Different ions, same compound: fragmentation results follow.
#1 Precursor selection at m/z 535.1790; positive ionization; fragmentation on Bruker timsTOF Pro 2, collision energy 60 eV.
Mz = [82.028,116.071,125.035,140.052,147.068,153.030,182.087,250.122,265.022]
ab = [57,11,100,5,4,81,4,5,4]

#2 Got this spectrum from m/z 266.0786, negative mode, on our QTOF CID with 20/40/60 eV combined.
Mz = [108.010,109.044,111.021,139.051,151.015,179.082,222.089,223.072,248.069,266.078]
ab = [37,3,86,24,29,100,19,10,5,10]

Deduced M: 267.0859 from 535.1790 as [2M+H]+, 267.0859 from 266.0786 as [M-H]-.
Formula	C11H13N3O5
Fragments	from the [M-H]- precursor, 248.069 C11H10N3O4-, 222.089 C10H12N3O3-, 151.015 C6H3N2O3-, 111.021 C4H3N2O2-, 108.010 C5H2NO2-
Smiles	O=C(O)CN(C(=O)Cn1ccc(=O)[nH]c1=O)C1CC1
